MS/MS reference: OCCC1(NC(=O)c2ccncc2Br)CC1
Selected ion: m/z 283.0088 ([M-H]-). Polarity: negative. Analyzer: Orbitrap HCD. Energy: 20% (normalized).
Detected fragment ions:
[283.008] 28; [252.998] 59; [155.945] 30; [126.056] 11; [108.045] 3; [98.061] 2; [81.034] 4; [78.918] 100; [41.998] 6
